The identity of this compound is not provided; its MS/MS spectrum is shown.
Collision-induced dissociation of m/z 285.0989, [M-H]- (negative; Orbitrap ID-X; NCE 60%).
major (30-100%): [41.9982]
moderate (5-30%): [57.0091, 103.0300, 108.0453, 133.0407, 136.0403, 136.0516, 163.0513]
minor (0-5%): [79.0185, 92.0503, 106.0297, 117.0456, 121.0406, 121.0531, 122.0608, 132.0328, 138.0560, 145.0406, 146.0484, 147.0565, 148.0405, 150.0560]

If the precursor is [M-H]-, then M = 285.0989 + 1.0073 = 286.1062 Da.
5 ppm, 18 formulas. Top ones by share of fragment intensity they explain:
C14H14N4O3 -1.4 ppm, 100%
C9H15ClN8O +1.5 ppm, 100%
C8H15N8O2P +2.2 ppm, 100%
C7H20ClN6O2P -4.2 ppm, 69%
Equal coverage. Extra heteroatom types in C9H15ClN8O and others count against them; C14H14N4O3 stands (-1.4 ppm, RDBE 10).
Assign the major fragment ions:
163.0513 C8H7N2O2-, loss of C6H6N2O
136.0516 C6H6N3O-, loss of C8H7NO2
136.0403 C7H6NO2-, loss of C7H7N3O
133.0407 C7H5N2O-, loss of C7H8N2O2
108.0453 C6H6NO-, loss of C8H7N3O2
103.0300 C6H3N2-, loss of C8H10N2O3
41.9982 CNO-, loss of C13H13N3O2; cyanate
For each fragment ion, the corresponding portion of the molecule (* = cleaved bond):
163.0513 *N=Cc1c(CO)cnc(C)c1O
136.0403 *c1c(CO)cnc(C)c1O
133.0407 *N=Cc1c(*)cnc(C)c1O
108.0453 *C(=O)c1ccncc1
Identity: Pyridoxal isonicotinoyl hydrazone, C14H14N4O3, structure OCc1cnc(C)c(O)c1C=NNC(=O)c1ccncc1.
